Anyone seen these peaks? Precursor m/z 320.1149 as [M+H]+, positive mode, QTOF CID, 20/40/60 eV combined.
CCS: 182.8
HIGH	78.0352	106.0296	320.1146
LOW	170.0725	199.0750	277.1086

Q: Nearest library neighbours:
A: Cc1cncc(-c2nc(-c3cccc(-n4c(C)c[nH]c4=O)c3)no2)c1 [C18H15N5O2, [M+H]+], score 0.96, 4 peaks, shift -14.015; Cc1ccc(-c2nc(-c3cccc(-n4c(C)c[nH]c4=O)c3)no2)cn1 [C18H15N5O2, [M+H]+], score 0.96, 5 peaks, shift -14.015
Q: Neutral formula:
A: C17H13N5O2
Q: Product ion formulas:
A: 78.0352 C5H4N+
Q: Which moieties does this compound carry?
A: benzene ring, pyridine, imidazole
Q: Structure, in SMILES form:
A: Cc1c[nH]c(=O)n1-c1cccc(-c2noc(-c3cccnc3)n2)c1
Q: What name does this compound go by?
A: 5-methyl-1-{3-[5-(pyridin-3-yl)-1,2,4-oxadiazol-3-yl]phenyl}-2,3-dihydro-1H-imidazol-2-one
